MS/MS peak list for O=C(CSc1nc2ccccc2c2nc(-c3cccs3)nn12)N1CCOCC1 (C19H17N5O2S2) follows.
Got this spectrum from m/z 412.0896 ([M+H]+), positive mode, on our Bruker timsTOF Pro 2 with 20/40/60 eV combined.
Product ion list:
Big peaks (over 30%): 325.0227 [C15H9N4OS2+]	297.0273 [C14H9N4S2+]	161.0172. Mid-size peaks (5 to 30%): 412.0908 [C19H18N5O2S2+]	264.0471	188.0280	160.0093. Small peaks (up to 5%): 253.0550 [C13H9N4S+]	134.0065	129.0455	100.0762 [C5H10NO+].
